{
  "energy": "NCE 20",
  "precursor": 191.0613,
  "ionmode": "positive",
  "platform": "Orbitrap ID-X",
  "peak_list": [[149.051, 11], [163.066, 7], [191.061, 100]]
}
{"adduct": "[M+H-H2O]+", "neutral_mass": "208.0648", "formula": "C10H9FN2O2", "fragments": "163.066 C9H8FN2+, 149.051 C8H6FN2+", "smiles": "O=C(O)CCc1nc2c(F)cccc2[nH]1"}
